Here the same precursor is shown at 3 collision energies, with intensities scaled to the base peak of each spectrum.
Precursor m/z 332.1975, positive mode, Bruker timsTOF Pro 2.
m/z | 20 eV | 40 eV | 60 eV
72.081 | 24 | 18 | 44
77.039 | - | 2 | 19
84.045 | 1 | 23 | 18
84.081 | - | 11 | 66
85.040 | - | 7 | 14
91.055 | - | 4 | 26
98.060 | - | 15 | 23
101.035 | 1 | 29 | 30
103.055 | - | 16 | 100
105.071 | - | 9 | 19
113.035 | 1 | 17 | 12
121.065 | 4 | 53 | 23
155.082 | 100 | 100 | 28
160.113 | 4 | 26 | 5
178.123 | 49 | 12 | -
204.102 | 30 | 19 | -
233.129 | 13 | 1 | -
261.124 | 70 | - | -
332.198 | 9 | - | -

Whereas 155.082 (C7H11N2O2+) is the most intense fragment under gentle conditions, 103.055 (C8H7+) prevails under harsh ones.
Name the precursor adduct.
[M+H]+
Assign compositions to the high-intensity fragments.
261.124 C14H17N2O3+; 233.129 C13H17N2O2+; 204.102 C12H14NO2+; 178.123 C11H16NO+; 160.113 C11H14N+; 155.082 C7H11N2O2+; 121.065 C8H9O+; 113.035 C4H5N2O2+
Which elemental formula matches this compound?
C18H25N3O3
Suggested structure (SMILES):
CC1CN(C(=O)NCC(=O)N2CCCC2)CC(c2ccccc2)O1
